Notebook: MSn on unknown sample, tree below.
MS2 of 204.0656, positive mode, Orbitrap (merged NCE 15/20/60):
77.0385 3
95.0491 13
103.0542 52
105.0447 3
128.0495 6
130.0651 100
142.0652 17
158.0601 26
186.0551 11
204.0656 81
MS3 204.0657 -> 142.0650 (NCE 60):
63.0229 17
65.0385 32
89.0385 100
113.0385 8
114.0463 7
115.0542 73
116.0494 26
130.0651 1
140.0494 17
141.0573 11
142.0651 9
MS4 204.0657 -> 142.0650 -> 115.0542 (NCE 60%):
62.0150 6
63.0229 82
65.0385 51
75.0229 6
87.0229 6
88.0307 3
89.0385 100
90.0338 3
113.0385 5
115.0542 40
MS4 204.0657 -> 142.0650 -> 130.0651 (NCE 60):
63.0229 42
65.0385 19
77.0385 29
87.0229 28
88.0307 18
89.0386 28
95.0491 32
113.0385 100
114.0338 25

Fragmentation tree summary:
C11H10NO3+ -(CH2O3)-> C10H8N+ -(CHN)-> C9H7+
C11H10NO3+ -(CH2O3)-> C10H8N+ -(C)-> C9H8N+
{"adduct": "[M+H]+", "formula": "C11H9NO3", "smiles": "c1(C)cccc2c(=O)c(C(=O)O)c[nH]c12"}
